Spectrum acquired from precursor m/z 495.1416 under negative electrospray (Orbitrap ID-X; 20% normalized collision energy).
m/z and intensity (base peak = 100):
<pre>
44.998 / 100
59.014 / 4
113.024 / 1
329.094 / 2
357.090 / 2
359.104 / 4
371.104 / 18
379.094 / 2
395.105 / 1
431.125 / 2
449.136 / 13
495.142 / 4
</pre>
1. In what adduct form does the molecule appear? [M+HCOO]-
2. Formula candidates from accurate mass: C14H26ClF3N6O3S (+1.4 ppm), C17H32Cl2O9 (+2.4 ppm), C23H27ClO7 (-2.5 ppm), C10H24F6N8OS2 (+3.4 ppm); 140 CHNOPSFCl formulas within 5 ppm
3. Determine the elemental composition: C23H27ClO7
4. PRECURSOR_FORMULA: C24H28ClO9-
5. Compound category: Organooxygen compounds / Carbohydrates and carbohydrate conjugates
6. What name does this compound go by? Empagliflozin
7. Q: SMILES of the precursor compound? OCC1OC(c2ccc(Cl)c(Cc3ccc(OC4CCOC4)cc3)c2)C(O)C(O)C1O
